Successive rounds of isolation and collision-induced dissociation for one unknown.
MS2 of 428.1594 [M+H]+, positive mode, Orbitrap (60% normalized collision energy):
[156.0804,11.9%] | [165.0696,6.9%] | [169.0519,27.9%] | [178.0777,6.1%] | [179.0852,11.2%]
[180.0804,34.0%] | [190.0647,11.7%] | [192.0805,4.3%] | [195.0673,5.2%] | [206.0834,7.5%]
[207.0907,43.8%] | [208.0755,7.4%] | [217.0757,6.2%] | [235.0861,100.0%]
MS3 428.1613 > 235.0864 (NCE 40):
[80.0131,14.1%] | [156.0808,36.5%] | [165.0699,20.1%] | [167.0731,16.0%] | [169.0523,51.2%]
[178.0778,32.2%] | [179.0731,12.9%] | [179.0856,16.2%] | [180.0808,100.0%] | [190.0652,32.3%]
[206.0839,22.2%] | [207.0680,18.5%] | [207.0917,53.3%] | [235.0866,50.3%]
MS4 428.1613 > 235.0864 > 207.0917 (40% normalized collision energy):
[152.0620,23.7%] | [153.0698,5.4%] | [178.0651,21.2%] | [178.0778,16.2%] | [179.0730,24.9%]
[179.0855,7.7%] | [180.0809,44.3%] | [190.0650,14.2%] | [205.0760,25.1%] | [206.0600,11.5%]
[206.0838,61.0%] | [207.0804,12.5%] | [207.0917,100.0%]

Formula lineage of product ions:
C25H22N3O4+ -(C10H11NO3)-> C15H11N2O+ -(CO)-> C14H11N2+
Q: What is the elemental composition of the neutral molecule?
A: C25H21N3O4
Q: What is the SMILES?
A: O=C(Cn1nc(-c2ccc3ccccc3c2)ccc1=O)NC(Cc1ccccc1)C(=O)O
